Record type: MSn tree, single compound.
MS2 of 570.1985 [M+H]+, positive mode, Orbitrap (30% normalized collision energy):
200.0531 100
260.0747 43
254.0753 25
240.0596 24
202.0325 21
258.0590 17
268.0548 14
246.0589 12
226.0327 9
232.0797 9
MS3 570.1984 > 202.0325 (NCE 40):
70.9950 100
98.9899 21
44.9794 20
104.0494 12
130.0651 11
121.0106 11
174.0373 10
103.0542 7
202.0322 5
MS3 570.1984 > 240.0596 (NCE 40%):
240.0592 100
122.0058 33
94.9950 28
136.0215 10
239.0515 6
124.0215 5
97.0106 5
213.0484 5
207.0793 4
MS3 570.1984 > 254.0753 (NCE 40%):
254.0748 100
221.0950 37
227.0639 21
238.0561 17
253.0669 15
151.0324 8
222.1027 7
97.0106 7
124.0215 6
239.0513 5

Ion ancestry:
C31H32N5O2S2+ -(C20H24N4OS)-> C11H8NOS+
C31H32N5O2S2+ -(C18H22N2O2S)-> C13H10N3S+
C31H32N5O2S2+ -(C17H20N2O2S)-> C14H12N3S+
{"formula": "C31H31N5O2S2", "class": "Anilides", "smiles": "COCCCc1sc(-c2ccccc2)nc1C(=O)Nc1ccccc1-c1nc2cc(CN3CCCC3)cnc2s1"}
